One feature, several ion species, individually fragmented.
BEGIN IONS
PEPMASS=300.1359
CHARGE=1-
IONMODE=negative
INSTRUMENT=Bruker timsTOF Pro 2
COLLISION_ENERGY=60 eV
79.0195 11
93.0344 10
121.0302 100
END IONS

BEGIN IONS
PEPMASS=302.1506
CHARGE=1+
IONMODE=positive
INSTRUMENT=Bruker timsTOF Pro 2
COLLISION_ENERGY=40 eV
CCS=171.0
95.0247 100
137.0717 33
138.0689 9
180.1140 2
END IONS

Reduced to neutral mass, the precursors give 301.1432 from 300.1359 as [M-H]-, 301.1433 from 302.1506 as [M+H]+.
Question: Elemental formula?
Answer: C16H19N3O3
Question: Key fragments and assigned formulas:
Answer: from the [M+H]+ precursor, 137.0717 C7H9N2O+, 95.0247 C4H3N2O+
Question: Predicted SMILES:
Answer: CC(C)n1cc(C(=O)N2CCOc3cc(O)ccc3C2)cn1
